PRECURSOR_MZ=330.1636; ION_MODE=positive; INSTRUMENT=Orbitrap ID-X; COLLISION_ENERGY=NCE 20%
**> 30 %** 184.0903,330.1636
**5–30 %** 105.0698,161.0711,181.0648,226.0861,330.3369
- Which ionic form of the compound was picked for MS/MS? [M+H]+
- Formula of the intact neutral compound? C18H23N3OS
- Label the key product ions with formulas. 184.0903 C8H14N3S+, 105.0698 C8H9+
- Translate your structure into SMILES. CC(CC(=O)Nc1nnc(C2CCCCC2)s1)c1ccccc1
- Structure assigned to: N-(5-cyclohexyl-1,3,4-thiadiazol-2-yl)-3-phenylbutanamide
